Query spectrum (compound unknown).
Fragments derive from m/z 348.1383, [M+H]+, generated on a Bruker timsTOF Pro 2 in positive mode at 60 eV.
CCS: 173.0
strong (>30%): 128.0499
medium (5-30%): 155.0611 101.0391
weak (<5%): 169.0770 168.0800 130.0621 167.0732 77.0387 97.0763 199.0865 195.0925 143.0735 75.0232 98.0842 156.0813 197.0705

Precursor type [M+H]+; M(neutral) = 348.1383 - 1.0073 = 347.1310 Da.
71 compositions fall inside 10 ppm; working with C17H21N3O3S (+1.9 ppm; RDBE 9).
What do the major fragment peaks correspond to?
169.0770 C11H9N2+, loss of C6H13NO3S
155.0611 C10H7N2+, loss of C7H15NO3S
128.0499 C9H6N+, loss of C8H16N2O3S
Fragment-to-structure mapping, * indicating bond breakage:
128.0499 *c1nccc2ccccc12
Correct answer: CS(=O)(=O)CCN1CCN(C(=O)c2nccc3ccccc23)CC1 with formula C17H21N3O3S
